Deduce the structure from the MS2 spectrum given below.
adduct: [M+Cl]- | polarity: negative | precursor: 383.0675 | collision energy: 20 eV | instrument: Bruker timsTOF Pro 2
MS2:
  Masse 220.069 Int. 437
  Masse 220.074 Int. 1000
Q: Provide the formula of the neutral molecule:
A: C16H17ClN4O3
Q: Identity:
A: N-(4-chlorophenyl)-2-({[(2-methoxypyridin-3-yl)methyl]carbamoyl}amino)acetamide
Q: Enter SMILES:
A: COc1ncccc1CNC(=O)NCC(=O)Nc1ccc(Cl)cc1
